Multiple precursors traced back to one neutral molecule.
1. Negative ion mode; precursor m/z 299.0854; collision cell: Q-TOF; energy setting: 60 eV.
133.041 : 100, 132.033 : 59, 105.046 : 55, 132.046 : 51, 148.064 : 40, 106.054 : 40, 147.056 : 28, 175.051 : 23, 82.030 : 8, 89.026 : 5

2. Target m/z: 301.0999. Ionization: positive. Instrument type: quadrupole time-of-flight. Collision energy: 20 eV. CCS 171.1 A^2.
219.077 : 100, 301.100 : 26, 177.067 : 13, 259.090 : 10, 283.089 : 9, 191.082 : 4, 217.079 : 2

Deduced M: 300.0927 from 299.0854 as [M-H]-, 300.0926 from 301.0999 as [M+H]+.
Assigned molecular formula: C13H14F2N2O4
Which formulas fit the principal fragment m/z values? from the [M+H]+ precursor, 283.089 C13H13F2N2O3+; 259.090 C11H13F2N2O3+
Structure, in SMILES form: CC(=O)Nc1cc(NC(C)=O)cc(C(=O)OCC(F)F)c1
